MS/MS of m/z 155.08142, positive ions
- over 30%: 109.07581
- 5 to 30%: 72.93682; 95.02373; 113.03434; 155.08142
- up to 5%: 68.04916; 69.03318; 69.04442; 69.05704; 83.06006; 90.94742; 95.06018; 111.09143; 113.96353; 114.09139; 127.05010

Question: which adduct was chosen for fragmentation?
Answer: [M+H]+
Question: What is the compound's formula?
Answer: C7H10N2O2
Question: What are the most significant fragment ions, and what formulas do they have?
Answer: 109.07581 C6H9N2+, 95.02373 C4H3N2O+, 83.06006 C4H7N2+
Question: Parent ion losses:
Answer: CH2O2 (formic acid (or H2O + CO)) to 109.07581
Question: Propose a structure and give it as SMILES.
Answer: Cc1n[nH]c(C)c1CC(=O)O
Question: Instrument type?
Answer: Orbitrap ID-X
Question: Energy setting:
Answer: NCE 30%
